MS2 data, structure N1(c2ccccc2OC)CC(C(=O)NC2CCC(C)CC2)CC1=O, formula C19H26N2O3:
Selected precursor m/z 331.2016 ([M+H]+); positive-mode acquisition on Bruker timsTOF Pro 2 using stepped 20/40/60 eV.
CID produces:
major (>30%): [120.0454; 121.0532; 136.0769; 331.2024]
moderate (5-30%): [196.1342]
minor (<5%): [93.0583; 235.1088]
